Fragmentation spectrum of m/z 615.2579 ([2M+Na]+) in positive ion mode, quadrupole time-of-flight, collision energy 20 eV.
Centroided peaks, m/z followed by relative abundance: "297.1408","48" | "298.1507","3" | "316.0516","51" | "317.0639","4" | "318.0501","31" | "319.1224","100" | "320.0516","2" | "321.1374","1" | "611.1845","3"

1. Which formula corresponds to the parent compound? C15H18F2N2O2
2. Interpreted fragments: 319.1224 C15H18F2N2NaO2+
